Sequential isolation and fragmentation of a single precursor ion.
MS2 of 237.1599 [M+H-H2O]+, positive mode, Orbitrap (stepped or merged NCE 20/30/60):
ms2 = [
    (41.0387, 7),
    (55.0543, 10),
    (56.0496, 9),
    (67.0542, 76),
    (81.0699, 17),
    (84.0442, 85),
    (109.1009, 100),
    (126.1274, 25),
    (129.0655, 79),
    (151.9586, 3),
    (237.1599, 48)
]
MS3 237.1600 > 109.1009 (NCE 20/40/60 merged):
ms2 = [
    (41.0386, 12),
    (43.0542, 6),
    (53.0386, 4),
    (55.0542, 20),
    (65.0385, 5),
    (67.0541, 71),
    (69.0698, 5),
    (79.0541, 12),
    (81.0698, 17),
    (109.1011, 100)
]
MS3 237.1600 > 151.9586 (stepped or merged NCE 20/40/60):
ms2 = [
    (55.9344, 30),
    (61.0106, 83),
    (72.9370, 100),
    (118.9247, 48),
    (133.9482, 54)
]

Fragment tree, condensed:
C13H21N2O2+ -(C5H8N2O2)-> C8H13+
1. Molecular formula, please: C13H22N2O3
2. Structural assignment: C1CCC(C)CC1(O)CNC(=O)C1CCC(=O)N1
